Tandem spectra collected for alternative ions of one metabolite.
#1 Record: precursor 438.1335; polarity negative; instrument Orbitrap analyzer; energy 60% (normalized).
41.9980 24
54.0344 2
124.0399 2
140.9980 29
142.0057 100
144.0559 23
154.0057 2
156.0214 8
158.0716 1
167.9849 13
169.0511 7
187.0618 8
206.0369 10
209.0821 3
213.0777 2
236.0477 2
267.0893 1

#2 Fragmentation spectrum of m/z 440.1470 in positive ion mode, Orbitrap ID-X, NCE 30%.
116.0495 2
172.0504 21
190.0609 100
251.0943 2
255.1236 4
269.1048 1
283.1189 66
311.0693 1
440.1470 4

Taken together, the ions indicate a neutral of 439.1408 from 438.1335 as [M-H]-, 439.1397 from 440.1470 as [M+H]+.
Best-fit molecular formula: C22H22ClN5O3
Assigned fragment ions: from the [M+H]+ precursor, 283.1189 C15H15N4O2+, 255.1236 C14H15N4O+, 172.0504 C9H6N3O+
Connectivity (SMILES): COc1ccc(Cl)cc1NC(=O)C1CCCN(C(=O)c2cc(-c3ccccn3)n[nH]2)C1
What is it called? N-(5-CHLORO-2-METHOXYPHENYL)-1-[5-(PYRIDIN-2-YL)-1H-PYRAZOLE-3-CARBONYL]PIPERIDINE-3-CARBOXAMIDE
